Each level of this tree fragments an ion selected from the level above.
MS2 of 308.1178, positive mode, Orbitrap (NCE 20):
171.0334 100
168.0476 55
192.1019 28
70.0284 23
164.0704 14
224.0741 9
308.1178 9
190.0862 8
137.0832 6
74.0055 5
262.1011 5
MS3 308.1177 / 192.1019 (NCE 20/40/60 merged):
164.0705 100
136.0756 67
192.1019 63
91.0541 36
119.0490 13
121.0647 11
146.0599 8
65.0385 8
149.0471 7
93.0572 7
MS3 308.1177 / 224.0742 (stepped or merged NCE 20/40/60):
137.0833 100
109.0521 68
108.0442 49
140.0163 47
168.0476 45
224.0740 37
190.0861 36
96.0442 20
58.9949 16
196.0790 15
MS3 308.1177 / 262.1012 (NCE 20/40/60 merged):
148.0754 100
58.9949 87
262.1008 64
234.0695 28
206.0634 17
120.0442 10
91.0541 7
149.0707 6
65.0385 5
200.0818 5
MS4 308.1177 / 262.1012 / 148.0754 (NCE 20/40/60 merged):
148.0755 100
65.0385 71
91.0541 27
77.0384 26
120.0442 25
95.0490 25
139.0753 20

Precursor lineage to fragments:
C13H18N5O2S+, minus C2H4N4S gives C11H14NO2+
C13H18N5O2S+, minus C2H4N4 gives C11H14NO2S+
C13H18N5O2S+, minus H2N2O gives C13H16N3OS+, minus C4H6N2S gives C9H10NO+
{"adduct": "[M+H]+", "formula": "C13H17N5O2S", "smiles": "CCOc1ccc(NC(=O)C(C)Sc2nnnn2C)cc1"}
